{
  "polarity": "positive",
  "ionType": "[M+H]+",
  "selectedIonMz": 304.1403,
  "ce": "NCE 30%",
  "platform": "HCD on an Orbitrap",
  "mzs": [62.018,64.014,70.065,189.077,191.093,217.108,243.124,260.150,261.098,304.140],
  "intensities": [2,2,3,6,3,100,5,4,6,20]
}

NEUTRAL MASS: 303.1331
PRECURSOR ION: C14H18N5O3+
FRAGMENTS: 261.098 C12H13N4O3+, 217.108 C11H13N4O+, 189.077 C9H9N4O+
FORMULA: C14H17N5O3
RDBE: 9
CLASS: Diazinanes / Piperazines
GROUPS: carboxylic acid; secondary amine; pyridine; piperazine; pyrimidine
SMILES: n1cc2c(=O)c(C(=O)O)cn(CC)c2nc1N1CCNCC1
NAME: pipemidic acid
